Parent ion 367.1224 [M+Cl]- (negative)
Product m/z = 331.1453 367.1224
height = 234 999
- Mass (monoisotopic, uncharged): 332.1536
- Formula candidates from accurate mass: C14H20N8S (-0.5 ppm), C18H21FN2O3 (-1.9 ppm), C11H27ClFN4O2P (-4.3 ppm); 26 CHNOPSFCl formulas within 5 ppm
- Based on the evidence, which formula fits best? C18H21FN2O3
- Assign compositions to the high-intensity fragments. 331.1453 C18H20FN2O3-
- Which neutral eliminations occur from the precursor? ClH (hydrogen chloride) to 331.1453
- Which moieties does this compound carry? amide; benzene ring; pyridine; aryl fluoride
- Please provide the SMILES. Cc1cc(=O)c(OCc2ccccc2F)cn1CC(=O)NC(C)C
- Instrument: Orbitrap ID-X
- Which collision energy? NCE 15/20/60 merged
